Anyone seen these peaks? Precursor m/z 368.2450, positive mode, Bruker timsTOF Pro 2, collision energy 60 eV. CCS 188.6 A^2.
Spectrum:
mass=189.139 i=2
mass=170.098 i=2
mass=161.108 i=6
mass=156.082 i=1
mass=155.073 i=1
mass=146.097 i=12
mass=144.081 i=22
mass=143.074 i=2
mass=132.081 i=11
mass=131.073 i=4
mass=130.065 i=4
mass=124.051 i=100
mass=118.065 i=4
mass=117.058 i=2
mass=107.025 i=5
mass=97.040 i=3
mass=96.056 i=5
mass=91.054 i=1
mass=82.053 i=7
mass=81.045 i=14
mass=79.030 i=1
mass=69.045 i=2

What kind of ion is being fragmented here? [M+H]+
Monoisotopic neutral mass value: 367.2372
Write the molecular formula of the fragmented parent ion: C21H30N5O+
For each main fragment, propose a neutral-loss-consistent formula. 161.108 C10H13N2+, 146.097 C10H12N+, 144.081 C10H10N+, 132.081 C9H10N+, 124.051 C5H6N3O+, 96.056 C4H6N3+, 82.053 C4H6N2+, 81.045 C4H5N2+
Which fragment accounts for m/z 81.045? C4H5N2+
Interpret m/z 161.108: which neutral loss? C11H17N3O
Chemical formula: C21H29N5O
Ring/double-bond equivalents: 10
Predicted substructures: aniline nitrogen; urea; benzene ring; pyrazole
Top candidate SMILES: C1CN(C(=O)Nc2cnn(C(C)CC)c2C)CC2Cc3ccccc3N2C1
